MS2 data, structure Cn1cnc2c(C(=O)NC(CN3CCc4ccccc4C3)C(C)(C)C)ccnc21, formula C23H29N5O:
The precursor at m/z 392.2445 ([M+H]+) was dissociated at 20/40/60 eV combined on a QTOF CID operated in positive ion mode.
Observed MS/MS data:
ProductMz;height (%);Annotation
132.0561;12;C7H6N3+
146.0969;11;C10H12N+
159.0672;100;C8H7N4+
177.0781;2;C8H9N4O+
189.0774;5;C9H9N4O+
259.1561;40;C14H19N4O+
392.2453;89;C23H30N5O+
Collision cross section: 199.2
